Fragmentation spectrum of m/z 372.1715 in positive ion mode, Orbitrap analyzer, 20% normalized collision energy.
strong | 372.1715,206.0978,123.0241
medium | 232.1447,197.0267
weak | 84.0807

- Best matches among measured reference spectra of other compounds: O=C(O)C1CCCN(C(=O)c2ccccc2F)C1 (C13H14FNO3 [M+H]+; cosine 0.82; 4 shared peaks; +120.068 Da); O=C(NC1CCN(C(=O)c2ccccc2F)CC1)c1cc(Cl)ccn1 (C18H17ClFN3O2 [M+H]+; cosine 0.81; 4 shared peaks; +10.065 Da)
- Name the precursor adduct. [M+H]+
- What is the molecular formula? C20H22FN3O3
- Write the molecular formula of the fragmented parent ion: C20H23FN3O3+
- Which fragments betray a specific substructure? 84.0807 = tetrahydropyridinium (piperidine type)
- Structural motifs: amide, benzene ring, piperidine, aryl fluoride
- Resolved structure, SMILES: O=C(NC1CCN(C(=O)c2ccccc2F)CC1)c1onc2c1CCCC2
